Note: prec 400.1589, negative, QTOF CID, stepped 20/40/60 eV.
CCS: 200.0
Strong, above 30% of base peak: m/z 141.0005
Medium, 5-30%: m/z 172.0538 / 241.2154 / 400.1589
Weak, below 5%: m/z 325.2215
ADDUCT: [M-H]-
NEUTRAL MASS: 401.1661
CANDIDATE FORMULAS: C22H27NO4S (+0.2 ppm), C11H23F3N9O2P (-0.7 ppm), C18H27NO9 (-6.0 ppm), C11H27N7O7S (-7.7 ppm), C23H25F2NOS (+9.2 ppm); 97 CHNOPSFCl formulas within 10 ppm
FORMULA: C22H27NO4S
SMILES: CC1(C)C2CCC1(C)C(NC(=O)c1ccc(CS(=O)(=O)c3ccccc3)o1)C2
